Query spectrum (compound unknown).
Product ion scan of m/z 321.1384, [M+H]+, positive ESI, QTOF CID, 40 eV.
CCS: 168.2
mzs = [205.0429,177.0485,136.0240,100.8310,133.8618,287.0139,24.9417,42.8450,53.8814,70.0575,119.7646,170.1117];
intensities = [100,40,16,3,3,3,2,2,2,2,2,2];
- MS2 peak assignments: 205.0429 C10H9N2OS+; 177.0485 C9H9N2S+
- Assignment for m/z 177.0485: C9H9N2S+
- Give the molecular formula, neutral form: C15H20N4O2S
- Tentative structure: CCCN(CC(N)=O)C(=O)c1cc(-c2csc(C)n2)cn1C
